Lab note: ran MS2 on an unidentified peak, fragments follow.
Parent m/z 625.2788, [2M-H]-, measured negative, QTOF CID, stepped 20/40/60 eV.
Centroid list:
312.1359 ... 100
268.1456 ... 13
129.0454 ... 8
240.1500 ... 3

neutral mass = 313.1426
formula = C17H19N3O3
smiles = O=C(O)CCC1CCCN(C(=O)c2ccc3nccnc3c2)C1
